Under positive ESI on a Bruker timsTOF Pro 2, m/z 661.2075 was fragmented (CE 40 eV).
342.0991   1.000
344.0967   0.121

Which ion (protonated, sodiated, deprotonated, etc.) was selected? [2M+Na]+. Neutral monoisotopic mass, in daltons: 319.1088. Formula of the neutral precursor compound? C16H18ClN3O2.
